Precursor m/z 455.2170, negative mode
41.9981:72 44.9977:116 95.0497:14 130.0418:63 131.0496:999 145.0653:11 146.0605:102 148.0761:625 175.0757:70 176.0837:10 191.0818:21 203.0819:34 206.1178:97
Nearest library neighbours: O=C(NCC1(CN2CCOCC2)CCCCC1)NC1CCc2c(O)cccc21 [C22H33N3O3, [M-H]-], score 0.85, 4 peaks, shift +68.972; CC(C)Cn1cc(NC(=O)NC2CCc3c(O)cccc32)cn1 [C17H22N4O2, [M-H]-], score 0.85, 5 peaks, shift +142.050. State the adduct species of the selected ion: [M+HCOO]-. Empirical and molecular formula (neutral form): C24H30N2O4. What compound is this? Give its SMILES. c1ccc2c(c1O)CCC2NC(=O)NCC1(c2ccc(OCC)cc2)CCOCC1. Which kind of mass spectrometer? Orbitrap ID-X. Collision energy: 60% (normalized).
